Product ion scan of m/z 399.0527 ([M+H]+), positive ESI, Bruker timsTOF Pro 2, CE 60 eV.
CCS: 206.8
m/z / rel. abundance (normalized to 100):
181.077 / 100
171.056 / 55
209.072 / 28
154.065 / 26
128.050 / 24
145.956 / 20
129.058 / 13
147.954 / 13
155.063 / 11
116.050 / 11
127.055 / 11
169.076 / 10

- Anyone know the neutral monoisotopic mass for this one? 398.0450
- Formula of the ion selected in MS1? C18H13Cl2N6O+
- Dominant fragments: 145.956 C5H2Cl2N+; 129.058 C9H7N+; 128.050 C9H6N+
- Give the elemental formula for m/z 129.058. C9H7N+
- Loss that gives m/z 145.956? C13H11N5O
- Molecular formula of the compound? C18H12Cl2N6O
- In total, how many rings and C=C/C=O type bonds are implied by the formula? 15
- Functional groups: amide; benzene ring; pyridine; aryl chloride
- State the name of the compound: N-(4,5-dichloropyridin-2-yl)-1-(isoquinolin-5-yl)-5-methyl-1H-1,2,3-triazole-4-carboxamide
- 2D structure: c1(C(=O)Nc2cc(Cl)c(Cl)cn2)nnn(-c2cccc3cnccc23)c1C
